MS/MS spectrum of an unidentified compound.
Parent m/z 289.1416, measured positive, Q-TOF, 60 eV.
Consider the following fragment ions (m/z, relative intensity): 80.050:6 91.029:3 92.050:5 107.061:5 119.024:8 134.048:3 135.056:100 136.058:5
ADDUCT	[M+H]+
NEUTRAL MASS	288.1335
FRAGMENTS	135.056 C7H7N2O+, 119.024 C6H3N2O+, 107.061 C6H7N2+, 92.050 C6H6N+, 80.050 C5H6N+
FORMULA	C13H16N6O2
RDBE	9
SMILES	Cc1ccc(NC(=O)N2CC(O)C(n3ccnn3)C2)cn1
